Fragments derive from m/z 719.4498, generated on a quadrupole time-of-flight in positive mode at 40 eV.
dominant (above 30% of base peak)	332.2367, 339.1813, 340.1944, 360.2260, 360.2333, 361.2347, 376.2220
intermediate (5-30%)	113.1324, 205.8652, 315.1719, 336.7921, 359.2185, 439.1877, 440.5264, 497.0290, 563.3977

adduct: [2M+H]+
formula: C20H29N3O3
smiles: CN(C)C(=O)c1cccc(CN2CCC(C3OCCC3C(N)=O)CC2)c1
